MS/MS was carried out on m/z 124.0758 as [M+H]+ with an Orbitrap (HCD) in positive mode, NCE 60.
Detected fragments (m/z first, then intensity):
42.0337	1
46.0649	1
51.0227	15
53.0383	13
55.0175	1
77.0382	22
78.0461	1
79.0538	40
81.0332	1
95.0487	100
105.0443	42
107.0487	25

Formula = C7H9NO
Smiles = NCc1ccccc1O
Name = 2-(Aminomethyl)phenol
Reported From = Reseda odorata, Fagopyrum esculentum
